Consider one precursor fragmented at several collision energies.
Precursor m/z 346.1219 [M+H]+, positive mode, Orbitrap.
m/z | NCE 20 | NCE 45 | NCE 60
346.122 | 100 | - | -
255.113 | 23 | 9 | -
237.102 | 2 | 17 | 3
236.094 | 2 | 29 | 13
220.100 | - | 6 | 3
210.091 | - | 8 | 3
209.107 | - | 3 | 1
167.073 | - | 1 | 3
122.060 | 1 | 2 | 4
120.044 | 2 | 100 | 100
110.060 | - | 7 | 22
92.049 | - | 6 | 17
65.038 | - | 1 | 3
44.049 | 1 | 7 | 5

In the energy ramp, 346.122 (C17H20N3O3S+) starts as the base peak and 120.044 (C7H6NO+) ends as it.
FRAGMENTS	237.102 C15H13N2O+; 236.094 C15H12N2O+; 120.044 C7H6NO+; 92.049 C6H6N+
FORMULA	C17H19N3O3S
SMILES	Cc1ccc(C(=O)N2CCc3ccc(S(=O)(=O)N(C)C)cc32)cn1
